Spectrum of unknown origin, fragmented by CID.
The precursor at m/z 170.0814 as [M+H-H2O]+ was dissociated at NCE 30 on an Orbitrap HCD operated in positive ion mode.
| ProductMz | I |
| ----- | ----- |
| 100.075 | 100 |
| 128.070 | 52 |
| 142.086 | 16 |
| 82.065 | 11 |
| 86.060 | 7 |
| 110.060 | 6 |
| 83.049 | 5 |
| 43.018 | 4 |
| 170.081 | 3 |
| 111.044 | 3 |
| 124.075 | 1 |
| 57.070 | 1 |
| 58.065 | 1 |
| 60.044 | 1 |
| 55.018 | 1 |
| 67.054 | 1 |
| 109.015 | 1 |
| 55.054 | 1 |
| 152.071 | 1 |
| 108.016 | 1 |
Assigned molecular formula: C8H13NO4. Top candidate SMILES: CC(=O)NC(C)C(=O)CCC(=O)O. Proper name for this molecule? Alaremycin 2.
